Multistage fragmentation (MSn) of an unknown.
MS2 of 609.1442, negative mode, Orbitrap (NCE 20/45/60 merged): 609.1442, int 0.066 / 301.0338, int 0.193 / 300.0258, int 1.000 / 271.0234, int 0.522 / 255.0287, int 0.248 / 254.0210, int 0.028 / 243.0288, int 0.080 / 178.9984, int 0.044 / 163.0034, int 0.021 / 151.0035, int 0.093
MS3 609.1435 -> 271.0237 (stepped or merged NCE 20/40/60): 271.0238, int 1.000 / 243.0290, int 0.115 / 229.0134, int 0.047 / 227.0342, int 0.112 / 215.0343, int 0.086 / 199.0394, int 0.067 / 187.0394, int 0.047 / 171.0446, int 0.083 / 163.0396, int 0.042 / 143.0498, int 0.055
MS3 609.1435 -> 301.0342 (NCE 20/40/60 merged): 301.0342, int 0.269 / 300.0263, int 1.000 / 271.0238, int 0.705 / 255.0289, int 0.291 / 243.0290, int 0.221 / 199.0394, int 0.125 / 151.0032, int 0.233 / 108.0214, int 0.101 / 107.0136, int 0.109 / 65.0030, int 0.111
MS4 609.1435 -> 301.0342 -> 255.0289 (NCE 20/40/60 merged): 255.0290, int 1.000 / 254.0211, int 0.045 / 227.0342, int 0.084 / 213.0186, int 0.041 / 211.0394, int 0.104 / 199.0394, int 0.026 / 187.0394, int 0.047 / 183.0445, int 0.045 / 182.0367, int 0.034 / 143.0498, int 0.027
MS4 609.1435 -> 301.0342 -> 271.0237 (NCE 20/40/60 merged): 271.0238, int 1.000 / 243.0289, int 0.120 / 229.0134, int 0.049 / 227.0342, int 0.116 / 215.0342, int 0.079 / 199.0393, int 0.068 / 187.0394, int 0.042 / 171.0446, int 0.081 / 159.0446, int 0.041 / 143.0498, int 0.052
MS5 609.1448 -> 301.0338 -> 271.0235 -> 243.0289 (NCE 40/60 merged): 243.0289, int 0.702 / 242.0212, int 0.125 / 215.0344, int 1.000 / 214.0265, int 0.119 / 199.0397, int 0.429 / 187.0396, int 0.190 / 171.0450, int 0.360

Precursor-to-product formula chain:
C27H29O16- -(C13H22O10)-> C14H7O6-
C27H29O16- -(C12H20O9)-> C15H9O7- -(CH2O2)-> C14H7O5-
C27H29O16- -(C12H20O9)-> C15H9O7- -(CH2O)-> C14H7O6- -(CO)-> C13H7O5-
How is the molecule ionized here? [M-H]-. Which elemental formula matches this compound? C27H30O16. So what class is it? Phenylpropanoids and polyketides > Flavonoids > Flavonoid glycosides. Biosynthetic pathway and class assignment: Shikimates and Phenylpropanoids / Flavonoids. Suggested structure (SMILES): CC1OC(OCC2OC(Oc3c(-c4ccc(O)c(O)c4)oc4cc(O)cc(O)c4c3=O)C(O)C(O)C2O)C(O)C(O)C1O. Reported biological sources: Hypericum perforatum, Styphnolobium japonicum, among others.
